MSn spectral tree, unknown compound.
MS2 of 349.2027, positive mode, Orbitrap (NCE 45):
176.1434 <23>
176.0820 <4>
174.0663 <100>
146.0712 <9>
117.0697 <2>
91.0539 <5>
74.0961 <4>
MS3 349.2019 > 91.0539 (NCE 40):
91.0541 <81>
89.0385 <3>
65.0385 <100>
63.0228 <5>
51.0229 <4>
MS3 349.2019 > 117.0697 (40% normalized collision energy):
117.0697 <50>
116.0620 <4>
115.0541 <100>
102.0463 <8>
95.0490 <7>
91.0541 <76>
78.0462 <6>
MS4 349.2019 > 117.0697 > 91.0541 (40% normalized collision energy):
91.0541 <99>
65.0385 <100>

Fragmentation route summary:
C21H25N4O+ -(C14H18N4O)-> C7H7+
C21H25N4O+ -(C12H16N4O)-> C9H9+ -(C2H2)-> C7H7+
PRECURSOR_TYPE:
[M+H]+
Composition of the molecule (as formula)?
C21H24N4O
Please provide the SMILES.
Cc1nc2ccnn2c(C)c1C(=O)N1CCCC(c2ccccc2)CC1
